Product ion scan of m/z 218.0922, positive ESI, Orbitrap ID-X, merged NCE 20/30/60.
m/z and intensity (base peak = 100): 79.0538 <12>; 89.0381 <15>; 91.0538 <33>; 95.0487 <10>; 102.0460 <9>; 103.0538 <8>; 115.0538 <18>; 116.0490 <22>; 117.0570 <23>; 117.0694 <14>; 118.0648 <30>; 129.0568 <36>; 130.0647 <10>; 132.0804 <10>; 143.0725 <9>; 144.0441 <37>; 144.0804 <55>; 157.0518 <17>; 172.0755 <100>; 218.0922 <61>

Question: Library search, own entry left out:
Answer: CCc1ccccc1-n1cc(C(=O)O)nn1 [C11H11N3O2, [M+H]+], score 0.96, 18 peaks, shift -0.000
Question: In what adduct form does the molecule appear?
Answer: [M+H]+
Question: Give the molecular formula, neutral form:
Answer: C11H11N3O2
Question: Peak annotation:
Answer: 91.0538 C7H7+; 89.0381 C7H5+; 79.0538 C6H7+
Question: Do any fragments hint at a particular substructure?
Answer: 91.0538 = benzyl/tropylium
Question: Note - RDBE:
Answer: 8
Question: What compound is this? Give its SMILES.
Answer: CCc1ccc(-n2cc(C(=O)O)nn2)cc1
